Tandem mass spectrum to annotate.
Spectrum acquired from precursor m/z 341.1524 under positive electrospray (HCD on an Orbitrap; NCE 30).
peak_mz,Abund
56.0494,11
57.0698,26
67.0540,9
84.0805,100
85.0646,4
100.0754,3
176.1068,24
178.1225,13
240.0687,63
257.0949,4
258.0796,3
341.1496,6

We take [M+H]+, so the intact neutral weighs 341.1524 - 1.0073 = 340.1451 Da.
Taking C16H24N2O4S from the 31 candidates at 5 ppm (-1.6 ppm error, RDBE 6).
Explaining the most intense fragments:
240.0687 C11H14NO3S+, loss of C5H11NO
178.1225 C11H16NO+, loss of C5H9NO3S
176.1068 C11H14NO+, loss of C5H11NO3S
84.0805 C5H10N+, loss of C11H15NO4S
67.0540 C5H7+, loss of C11H18N2O4S
57.0698 C4H9+, loss of C12H16N2O4S; butyl cation
56.0494 C3H6N+, loss of C13H19NO4S
Here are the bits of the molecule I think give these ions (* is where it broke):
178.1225 *c1ccc(NC(=O)C(C)(C)C)cc1
176.1068 *c1ccc(NC(=O)C(C)(C)C)cc1
57.0698 *C(C)(C)C
We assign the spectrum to 2,2-dimethyl-N-(4-{[(tetrahydro-2-furanylmethyl)amino]sulfonyl}phenyl)propanamide, formula C16H24N2O4S, SMILES CC(C)(C)C(=O)Nc1ccc(S(=O)(=O)NCC2CCCO2)cc1.
